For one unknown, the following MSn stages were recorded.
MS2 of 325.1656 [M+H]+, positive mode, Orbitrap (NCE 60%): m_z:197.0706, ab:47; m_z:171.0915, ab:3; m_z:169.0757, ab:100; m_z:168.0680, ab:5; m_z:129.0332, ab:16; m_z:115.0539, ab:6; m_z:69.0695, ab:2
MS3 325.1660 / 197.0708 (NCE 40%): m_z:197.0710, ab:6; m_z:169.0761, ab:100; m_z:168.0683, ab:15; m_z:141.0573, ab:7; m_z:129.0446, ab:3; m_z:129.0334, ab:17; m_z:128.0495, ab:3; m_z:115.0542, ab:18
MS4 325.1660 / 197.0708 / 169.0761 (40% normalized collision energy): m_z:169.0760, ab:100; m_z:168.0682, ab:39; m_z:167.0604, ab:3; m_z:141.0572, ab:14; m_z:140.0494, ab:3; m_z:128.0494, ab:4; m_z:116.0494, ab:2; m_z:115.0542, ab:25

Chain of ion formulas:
C18H21N4O2+, minus C6H12N2O gives C12H9N2O+, minus CO gives C11H9N2+
Question: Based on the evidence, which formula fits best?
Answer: C18H20N4O2
Question: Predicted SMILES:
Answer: Cc1ccc(-c2ccc(C(=O)NC3CCC(C(N)=O)C3)cc2)nn1
